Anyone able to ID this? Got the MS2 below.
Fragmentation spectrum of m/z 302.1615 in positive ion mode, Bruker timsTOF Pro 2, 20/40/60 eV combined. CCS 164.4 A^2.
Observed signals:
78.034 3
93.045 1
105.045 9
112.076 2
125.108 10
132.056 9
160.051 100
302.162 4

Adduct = [M+H]+
Precursor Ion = C15H20N5O2+
Formula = C15H19N5O2
Rdbe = 9
Smiles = Cc1ccn2ncc(C(=O)N(C)CCN3CCCC3=O)c2n1
